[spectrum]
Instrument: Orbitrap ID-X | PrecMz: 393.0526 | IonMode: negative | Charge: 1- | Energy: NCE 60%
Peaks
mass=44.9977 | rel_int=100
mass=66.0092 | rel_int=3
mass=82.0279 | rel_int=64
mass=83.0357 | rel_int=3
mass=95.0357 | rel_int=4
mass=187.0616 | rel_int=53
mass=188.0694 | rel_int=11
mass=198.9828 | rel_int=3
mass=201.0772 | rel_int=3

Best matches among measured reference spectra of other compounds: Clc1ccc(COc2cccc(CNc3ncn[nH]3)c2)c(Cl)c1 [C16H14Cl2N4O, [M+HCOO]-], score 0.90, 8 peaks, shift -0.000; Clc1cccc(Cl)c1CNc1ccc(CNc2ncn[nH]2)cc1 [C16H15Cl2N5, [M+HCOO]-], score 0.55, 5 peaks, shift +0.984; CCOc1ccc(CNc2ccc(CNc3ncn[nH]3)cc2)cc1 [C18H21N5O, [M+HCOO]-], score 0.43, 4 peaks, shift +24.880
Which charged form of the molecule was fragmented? [M+HCOO]-
Formula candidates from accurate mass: C16H14Cl2N4O (-0.2 ppm), C19H9FN2O4 (-0.7 ppm), C12H14F5O4P (-1.7 ppm); 67 CHNOPSFCl formulas within 5 ppm
What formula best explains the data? C16H14Cl2N4O
Major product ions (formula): 95.0357 C3H3N4-; 82.0279 C2H2N4-; 66.0092 C2N3-
Inferred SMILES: Clc1cccc(Cl)c1COc1cccc(CNc2ncn[nH]2)c1
